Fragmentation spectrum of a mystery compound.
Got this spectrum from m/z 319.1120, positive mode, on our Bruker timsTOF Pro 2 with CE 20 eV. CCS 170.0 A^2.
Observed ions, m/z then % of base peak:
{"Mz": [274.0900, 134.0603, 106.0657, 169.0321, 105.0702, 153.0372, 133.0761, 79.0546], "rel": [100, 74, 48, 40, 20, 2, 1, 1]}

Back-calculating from [M+H]+, 319.1120 - 1.0073 yields a neutral mass of 318.1047 Da.
formula_candidates=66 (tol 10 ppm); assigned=C16H18N2O3S; error=+2.9 ppm; rdbe=9
Interpretation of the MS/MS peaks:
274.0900 C15H16NO2S+, loss of formamide (or NH3 + CO) (CH3NO)
169.0321 C8H9O2S+, loss of C8H10N2O
134.0603 C8H8NO+, loss of C8H11NO2S
106.0657 C7H8N+, loss of C9H11NO3S
105.0702 C8H9+, loss of C8H10N2O3S
Taken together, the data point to Cc1ccc(S(=O)(=O)NC(C(N)=O)c2ccccc2)c(C)c1 (C16H18N2O3S).
